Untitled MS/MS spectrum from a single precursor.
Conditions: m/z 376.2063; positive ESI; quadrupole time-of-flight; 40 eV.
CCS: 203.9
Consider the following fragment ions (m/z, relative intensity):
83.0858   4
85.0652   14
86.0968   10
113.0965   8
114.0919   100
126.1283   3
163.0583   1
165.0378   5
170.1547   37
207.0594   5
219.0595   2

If [M+H]+ is correct, the neutral compound is 376.2063 - 1.0073 = 375.1990 Da.
Within 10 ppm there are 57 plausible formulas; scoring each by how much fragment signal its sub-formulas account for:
C20H29N3O2S +2.6 ppm, 100%
C12H25N9O5 +3.1 ppm, 100%
C15H30ClN7S +4.9 ppm, 100%
The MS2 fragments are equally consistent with C20H29N3O2S and with C12H25N9O5; C20H29N3O2S is the formula (+2.6 ppm, RDBE 8).
Main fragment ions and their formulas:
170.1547 C10H20NO+, loss of C10H10N2OS
114.0919 C6H12NO+, loss of C14H18N2OS
113.0965 C7H13O+, loss of C13H17N3OS
86.0968 C5H12N+, loss of C15H18N2O2S
85.0652 C5H9O+, loss of C15H21N3OS
Here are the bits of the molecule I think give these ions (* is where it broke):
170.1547 *CN(CC)C1CCOC(C)(C)C1
113.0965 *C1CCOC(C)(C)C1
Candidate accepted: CCN(Cc1nnc(-c2cc3c(s2)CCCC3)o1)C1CCOC(C)(C)C1, C20H29N3O2S.
